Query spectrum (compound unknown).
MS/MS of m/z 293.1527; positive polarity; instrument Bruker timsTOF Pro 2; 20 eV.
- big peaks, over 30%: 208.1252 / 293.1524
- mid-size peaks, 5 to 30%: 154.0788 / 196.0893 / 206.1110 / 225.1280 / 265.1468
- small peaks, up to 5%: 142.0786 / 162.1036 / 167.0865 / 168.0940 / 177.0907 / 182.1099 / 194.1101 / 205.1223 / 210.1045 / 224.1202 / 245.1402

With [M+H]+ as the ion type, we get M = 293.1527 - 1.0073 = 292.1454.
Mass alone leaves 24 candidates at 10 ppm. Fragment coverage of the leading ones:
C10H18F2N6O2 -1.7 ppm, 100%
C13H17FN6O +2.2 ppm, 100%
C20H20O2 -3.1 ppm, 91%
C16H16N6 +6.1 ppm, 98%
Tie-break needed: C13H17FN6O = C10H18F2N6O2 on fragment coverage. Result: C13H17FN6O (+2.2 ppm, RDBE 8).
Fragment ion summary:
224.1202 C11H15FN3O+, loss of C2H3N3
210.1045 C10H13FN3O+, loss of C3H5N3
208.1252 C11H15FN3+, loss of C2H3N3O
196.0893 C9H11FN3O+, loss of C4H7N3
168.0940 C8H11FN3+, loss of C5H7N3O
154.0788 C7H9FN3+, loss of C6H9N3O
Substructures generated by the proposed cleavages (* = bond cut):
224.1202 *CC1(O)CCN(c2ncnc(CC)c2F)C1
210.1045 *C1(O)CCN(c2ncnc(CC)c2F)C1
208.1252 *CC1(*)CCN(c2ncnc(CC)c2F)C1
Best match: 1-(6-ethyl-5-fluoropyrimidin-4-yl)-3-[(1H-1,2,3-triazol-1-yl)methyl]pyrrolidin-3-ol (C13H17FN6O), SMILES CCc1ncnc(N2CCC(O)(Cn3ccnn3)C2)c1F
